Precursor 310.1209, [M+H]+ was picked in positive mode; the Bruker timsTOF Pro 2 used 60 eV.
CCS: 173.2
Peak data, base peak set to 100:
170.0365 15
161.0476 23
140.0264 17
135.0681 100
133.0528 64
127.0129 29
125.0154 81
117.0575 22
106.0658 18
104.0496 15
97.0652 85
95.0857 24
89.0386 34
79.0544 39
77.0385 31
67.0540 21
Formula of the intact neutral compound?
C16H20ClNO3
Candidate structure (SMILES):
O=C(CCC1CCCOC1)Nc1cc(Cl)cc2c1OCC2
